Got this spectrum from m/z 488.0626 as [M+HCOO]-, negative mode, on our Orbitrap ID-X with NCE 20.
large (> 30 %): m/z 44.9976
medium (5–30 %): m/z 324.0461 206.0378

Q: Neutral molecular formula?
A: C17H21N3O5S3
Q: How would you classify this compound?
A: Carboxylic acids and derivatives / Carboxylic acid derivatives
Q: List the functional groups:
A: amide, sulfone, thiophene, pyrazole
Q: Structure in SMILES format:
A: CN(C(=O)c1cc(-c2cccs2)n(C2CCS(=O)(=O)C2)n1)C1CCS(=O)(=O)C1
